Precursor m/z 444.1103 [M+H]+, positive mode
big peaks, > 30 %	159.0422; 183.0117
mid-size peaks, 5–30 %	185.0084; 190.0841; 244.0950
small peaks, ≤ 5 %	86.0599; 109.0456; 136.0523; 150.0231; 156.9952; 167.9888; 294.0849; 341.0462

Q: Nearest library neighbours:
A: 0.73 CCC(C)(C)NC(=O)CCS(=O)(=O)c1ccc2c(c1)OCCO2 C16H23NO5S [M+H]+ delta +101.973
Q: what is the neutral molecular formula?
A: C20H20F3NO5S
Q: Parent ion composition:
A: C20H21F3NO5S+
Q: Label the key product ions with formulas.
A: 244.0950 C12H13F3NO+; 190.0841 C9H11F3N+; 159.0422 C8H6F3+
Q: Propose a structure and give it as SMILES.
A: CN(Cc1ccc(C(F)(F)F)cc1)C(=O)CCS(=O)(=O)c1ccc2c(c1)OCCO2
Q: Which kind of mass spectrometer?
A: Bruker timsTOF Pro 2
Q: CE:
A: 40 eV
Q: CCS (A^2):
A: 205.5
